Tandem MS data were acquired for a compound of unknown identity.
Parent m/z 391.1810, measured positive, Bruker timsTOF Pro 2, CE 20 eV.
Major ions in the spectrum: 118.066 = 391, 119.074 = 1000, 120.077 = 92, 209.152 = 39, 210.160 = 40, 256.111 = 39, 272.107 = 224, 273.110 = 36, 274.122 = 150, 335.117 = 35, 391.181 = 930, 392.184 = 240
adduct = [M+H]+
formula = C19H26N4O3S
smiles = CCC(C)NC(=O)Cn1nc(C)c(S(=O)(=O)N2CCc3ccccc32)c1C
